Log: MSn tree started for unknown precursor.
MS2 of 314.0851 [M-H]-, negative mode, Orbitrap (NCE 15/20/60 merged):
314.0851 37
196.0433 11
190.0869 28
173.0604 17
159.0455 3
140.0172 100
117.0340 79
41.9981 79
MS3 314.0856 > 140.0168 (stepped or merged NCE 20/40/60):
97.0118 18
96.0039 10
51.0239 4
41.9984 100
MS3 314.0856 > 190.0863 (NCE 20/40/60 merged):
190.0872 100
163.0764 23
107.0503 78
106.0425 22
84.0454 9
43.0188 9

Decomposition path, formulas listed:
C17H16NO3S- -(C11H10O2)-> C6H6NOS-
C17H16NO3S- -(C6H4OS)-> C11H12NO2-
- Molecular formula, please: C17H17NO3S
- Canonical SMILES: O=C(Cc1cccs1)NCCC(O)c1cc2ccccc2o1
